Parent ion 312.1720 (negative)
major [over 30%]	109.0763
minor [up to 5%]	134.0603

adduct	[M-H]-
formula	C18H23N3O2
groups	amide, ketone, benzene ring, pyrazole
smiles	CC(=O)c1ccc(NC(=O)C(C)Cn2nc(C)c(C)c2C)cc1
instrument	Orbitrap ID-X
collision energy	NCE 45
